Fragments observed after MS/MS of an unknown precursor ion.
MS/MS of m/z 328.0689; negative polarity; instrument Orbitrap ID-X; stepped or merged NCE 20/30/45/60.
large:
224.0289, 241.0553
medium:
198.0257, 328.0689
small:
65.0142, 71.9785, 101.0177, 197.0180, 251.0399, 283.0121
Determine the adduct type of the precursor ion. [M-H]-
Based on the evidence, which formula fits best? C15H15N5S2
Output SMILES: CCNC(=S)NNc1ncnc2scc(-c3ccccc3)c12
